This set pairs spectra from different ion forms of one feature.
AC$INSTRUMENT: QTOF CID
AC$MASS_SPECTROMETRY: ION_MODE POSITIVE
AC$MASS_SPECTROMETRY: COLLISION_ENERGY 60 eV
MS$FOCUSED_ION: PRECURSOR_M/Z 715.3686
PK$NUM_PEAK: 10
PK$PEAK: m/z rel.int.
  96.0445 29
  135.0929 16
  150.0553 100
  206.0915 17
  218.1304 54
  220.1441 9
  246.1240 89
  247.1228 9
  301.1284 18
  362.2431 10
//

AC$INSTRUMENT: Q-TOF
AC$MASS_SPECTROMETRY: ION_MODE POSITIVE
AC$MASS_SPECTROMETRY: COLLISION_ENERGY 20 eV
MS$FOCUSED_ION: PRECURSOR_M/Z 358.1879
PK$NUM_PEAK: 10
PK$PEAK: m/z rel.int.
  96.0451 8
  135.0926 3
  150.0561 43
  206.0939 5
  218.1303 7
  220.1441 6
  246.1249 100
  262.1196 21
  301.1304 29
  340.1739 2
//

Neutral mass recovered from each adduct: 357.1807 from 715.3686 as [2M+H]+, 357.1806 from 358.1879 as [M+H]+.
- Which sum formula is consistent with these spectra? C18H23N5O3
- Fragment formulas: from the [M+H]+ precursor, 301.1304 C15H17N4O3+, 262.1196 C13H16N3O3+, 246.1249 C13H16N3O2+, 150.0561 C8H8NO2+, 96.0451 C5H6NO+
- Proposed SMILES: Cc1ocnc1CNC(=O)C1CC(=O)N(C2CC2)C1c1cnn(C)c1C
